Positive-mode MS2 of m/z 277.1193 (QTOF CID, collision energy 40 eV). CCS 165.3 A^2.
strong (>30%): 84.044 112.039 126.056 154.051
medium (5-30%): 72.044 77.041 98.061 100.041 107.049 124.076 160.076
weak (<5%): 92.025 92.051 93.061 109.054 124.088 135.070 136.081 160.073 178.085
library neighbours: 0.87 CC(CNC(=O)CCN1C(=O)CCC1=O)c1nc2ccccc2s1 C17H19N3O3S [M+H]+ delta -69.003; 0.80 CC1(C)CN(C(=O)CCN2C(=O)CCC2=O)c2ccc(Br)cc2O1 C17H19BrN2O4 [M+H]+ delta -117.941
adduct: [M+H]+
candidate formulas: C12H21O5P (-2.3 ppm), C13H21ClO4 (-2.9 ppm), C14H16N2O4 (+3.7 ppm), C12H18F2N2OS (+4.5 ppm), C10H20F3O3P (+6.5 ppm); 24 CHNOPSFCl formulas within 10 ppm
formula: C14H16N2O4
fragments: 160.076 C10H10NO+, 154.051 C7H8NO3+, 126.056 C6H8NO2+, 112.039 C5H6NO2+, 84.044 C4H6NO+
diagnostic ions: 77.041 = phenyl
smiles: COc1cccc(NC(=O)CCN2C(=O)CCC2=O)c1
name: 3-(2,5-dioxopyrrolidin-1-yl)-N-(3-methoxyphenyl)propanamide
